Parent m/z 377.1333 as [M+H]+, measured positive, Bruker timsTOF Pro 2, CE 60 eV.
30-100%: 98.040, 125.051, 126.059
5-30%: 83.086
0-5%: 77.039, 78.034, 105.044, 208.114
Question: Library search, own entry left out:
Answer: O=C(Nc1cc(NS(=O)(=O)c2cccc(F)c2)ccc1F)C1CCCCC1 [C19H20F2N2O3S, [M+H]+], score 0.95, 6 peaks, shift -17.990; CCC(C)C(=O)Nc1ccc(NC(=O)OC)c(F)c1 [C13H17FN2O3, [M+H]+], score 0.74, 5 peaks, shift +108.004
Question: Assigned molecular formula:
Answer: C19H21FN2O3S
Question: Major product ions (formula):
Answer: 125.051 C6H6FN2+, 83.086 C6H11+
Question: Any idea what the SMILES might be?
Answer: C1(C(=O)Nc2cc(NS(=O)(=O)c3ccccc3)ccc2F)CCCCC1
